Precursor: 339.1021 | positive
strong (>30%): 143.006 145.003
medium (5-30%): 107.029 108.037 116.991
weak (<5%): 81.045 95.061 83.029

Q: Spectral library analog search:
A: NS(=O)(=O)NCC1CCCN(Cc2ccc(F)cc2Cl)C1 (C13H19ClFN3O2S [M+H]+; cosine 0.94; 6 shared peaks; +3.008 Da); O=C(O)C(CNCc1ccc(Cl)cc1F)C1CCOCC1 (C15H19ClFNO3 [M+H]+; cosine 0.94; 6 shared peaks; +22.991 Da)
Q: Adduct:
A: [M+H]+
Q: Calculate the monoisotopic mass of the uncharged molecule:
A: 338.0946
Q: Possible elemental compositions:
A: C15H16ClFN4O2 (+0.7 ppm), C14H16FN4O3P (+1.2 ppm), C17H15N4O2P (+4.6 ppm), C12H22N2O5S2 (-6.5 ppm); 92 CHNOPSFCl formulas within 10 ppm
Q: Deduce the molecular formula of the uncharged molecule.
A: C15H16ClFN4O2
Q: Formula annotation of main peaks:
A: 143.006 C7H5ClF+; 108.037 C7H5F+; 107.029 C7H4F+
Q: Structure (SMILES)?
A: O=C(O)c1cn(C2CCCN(Cc3ccc(Cl)c(F)c3)C2)nn1
Q: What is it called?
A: 1-{1-[(4-chloro-3-fluorophenyl)methyl]piperidin-3-yl}-1H-1,2,3-triazole-4-carboxylic acid
Q: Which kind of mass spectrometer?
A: Bruker timsTOF Pro 2
Q: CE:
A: 60 eV
Q: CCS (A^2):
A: 179.8
